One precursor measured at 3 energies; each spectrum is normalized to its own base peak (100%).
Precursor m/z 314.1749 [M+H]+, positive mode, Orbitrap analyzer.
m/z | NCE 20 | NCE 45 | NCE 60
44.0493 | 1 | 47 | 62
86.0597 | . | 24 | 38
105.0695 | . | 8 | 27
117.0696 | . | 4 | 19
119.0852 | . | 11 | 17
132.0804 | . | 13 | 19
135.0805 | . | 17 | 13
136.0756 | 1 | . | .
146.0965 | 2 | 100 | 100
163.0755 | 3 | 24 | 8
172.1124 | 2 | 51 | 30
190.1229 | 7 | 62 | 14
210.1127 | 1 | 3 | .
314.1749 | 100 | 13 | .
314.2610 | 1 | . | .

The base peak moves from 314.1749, C19H24NO3+, at the lowest energy to 146.0965, C10H12N+, at the highest.
{"formula": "C19H23NO3", "smiles": "COc1cccc(OCC(O)CN2CCc3ccccc3C2)c1", "name": "1-(3,4-dihydro-1H-isoquinolin-2-yl)-3-(3-methoxyphenoxy)propan-2-ol"}
